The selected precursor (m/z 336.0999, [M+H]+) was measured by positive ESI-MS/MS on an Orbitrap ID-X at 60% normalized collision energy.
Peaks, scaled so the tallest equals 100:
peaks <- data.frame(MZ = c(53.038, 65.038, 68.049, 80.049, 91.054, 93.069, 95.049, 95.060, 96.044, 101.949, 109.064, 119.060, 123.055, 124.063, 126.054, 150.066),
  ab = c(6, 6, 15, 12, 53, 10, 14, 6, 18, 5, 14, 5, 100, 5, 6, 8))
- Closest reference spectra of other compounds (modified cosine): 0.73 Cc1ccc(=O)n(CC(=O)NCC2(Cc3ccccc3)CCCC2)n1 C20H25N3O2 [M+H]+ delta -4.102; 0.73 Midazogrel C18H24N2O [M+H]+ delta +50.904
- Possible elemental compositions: C9H20Cl2FN5O3 (-0.3 ppm), C17H18ClNO4 (+0.6 ppm), C13H19F2N3OS2 (-3.4 ppm), C15H17N3O4S (-4.0 ppm); 36 CHNOPSFCl formulas within 5 ppm
- Anyone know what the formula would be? C15H17N3O4S
- Give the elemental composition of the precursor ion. C15H18N3O4S+
- Identify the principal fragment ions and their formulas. 123.055 C6H7N2O+; 109.064 C7H9O+; 91.054 C7H7+
- SMILES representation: Cc1ccc(OC)c(S(=O)(=O)N2CCc3nc[nH]c(=O)c3C2)c1
